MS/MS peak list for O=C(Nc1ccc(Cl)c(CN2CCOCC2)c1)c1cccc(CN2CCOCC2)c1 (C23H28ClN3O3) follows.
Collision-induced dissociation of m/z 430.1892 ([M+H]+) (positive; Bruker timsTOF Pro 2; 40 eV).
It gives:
119.0499[12] 166.0062[93] 222.0922[21] 223.0998[12] 240.0579[4] 257.0606[7] 258.0690[100] 343.1218[22] 430.1910[9]
CCS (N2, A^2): 217.7
